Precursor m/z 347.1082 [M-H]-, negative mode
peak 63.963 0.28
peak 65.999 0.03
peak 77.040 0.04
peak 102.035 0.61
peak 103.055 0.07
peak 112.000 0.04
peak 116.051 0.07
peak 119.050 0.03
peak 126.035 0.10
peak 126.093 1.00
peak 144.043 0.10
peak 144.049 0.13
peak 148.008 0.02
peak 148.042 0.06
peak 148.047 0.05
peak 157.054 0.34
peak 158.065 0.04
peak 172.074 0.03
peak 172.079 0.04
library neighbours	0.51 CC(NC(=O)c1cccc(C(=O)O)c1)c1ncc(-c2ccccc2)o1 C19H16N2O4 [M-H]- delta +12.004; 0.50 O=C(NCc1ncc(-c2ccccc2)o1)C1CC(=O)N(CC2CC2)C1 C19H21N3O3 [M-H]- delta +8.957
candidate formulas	C16H25ClO4S (-2.1 ppm), C17H20N2O4S (+3.2 ppm), C9H25ClN6O2S2 (-4.1 ppm), C20H16F4O (+5.0 ppm), C18H13FN6O (+5.7 ppm); 94 CHNOPSFCl formulas within 10 ppm
formula	C17H20N2O4S
precursor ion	C17H19N2O4S-
fragments	158.065 C7H12NOS-, 144.049 C6H10NOS-, 126.093 C7H12NO-, 126.035 C9H4N-, 116.051 C8H6N-, 77.040 C6H5-, 63.963 O2S-
rdbe	9
groups	amide, sulfone, benzene ring
smiles	c1ccccc1-c1cc(CS(=O)(=O)CC(=O)NC2CCCC2)no1
instrument	Bruker timsTOF Pro 2
collision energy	60 eV
ccs	181.1
